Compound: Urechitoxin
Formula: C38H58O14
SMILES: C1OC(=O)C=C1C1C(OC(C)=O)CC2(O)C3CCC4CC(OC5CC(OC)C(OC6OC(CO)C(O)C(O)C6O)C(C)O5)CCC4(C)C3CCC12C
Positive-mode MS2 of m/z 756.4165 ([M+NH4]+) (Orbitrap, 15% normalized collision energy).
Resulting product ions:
big peaks (> 30 %):
113.0599 [C6H9O2+], 433.2587 [C25H37O6+], 145.0862 [C7H13O3+], 373.2377 [C23H33O4+]
mid-size peaks (5–30 %):
69.0335 [C4H5O+], 95.0492 [C6H7O+], 355.2271 [C23H31O3+], 189.0762 [C8H13O5+], 145.0495 [C6H9O4+], 163.0601 [C6H11O5+]
small peaks (≤ 5 %):
415.2474 [C25H35O5+], 324.1656, 275.1142 [C12H19O7+], 97.0651 [C6H9O+]
